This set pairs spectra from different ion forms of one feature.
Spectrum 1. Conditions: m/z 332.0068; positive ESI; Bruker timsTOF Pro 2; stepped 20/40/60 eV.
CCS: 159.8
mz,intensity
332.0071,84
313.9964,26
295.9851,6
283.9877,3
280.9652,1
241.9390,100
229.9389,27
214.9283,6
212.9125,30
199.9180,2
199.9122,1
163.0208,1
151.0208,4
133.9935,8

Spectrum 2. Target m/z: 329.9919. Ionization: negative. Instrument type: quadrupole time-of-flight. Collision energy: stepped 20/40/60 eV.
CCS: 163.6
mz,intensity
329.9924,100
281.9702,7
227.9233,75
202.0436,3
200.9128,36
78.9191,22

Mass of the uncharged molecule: 330.9995 from 332.0068 as [M+H]+; 330.9992 from 329.9919 as [M-H]-.
Q: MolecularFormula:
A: C11H14BrN3O2S
Q: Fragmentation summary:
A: from the [M+H]+ precursor, 313.9964 C11H13BrN3OS+; 241.9390 C7H5BrN3S+; 229.9389 C6H5BrN3S+; 212.9125 C6H2BrN2S+; 133.9935 C6H2N2S+
Q: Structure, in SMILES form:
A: CC(CO)(CO)CNc1ncc2scc(Br)c2n1
